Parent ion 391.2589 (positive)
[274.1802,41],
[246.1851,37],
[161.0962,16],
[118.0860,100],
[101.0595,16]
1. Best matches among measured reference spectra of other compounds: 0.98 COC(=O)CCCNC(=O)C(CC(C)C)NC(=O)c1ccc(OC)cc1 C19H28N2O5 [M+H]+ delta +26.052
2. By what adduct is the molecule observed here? [M+H]+
3. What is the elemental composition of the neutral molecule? C22H34N2O4
4. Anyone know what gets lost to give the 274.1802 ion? C5H11NO2
5. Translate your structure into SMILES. COC(=O)CCCNC(=O)C(CC(C)C)NC(=O)c1ccc(C(C)(C)C)cc1
6. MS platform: Orbitrap ID-X
7. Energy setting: NCE 20
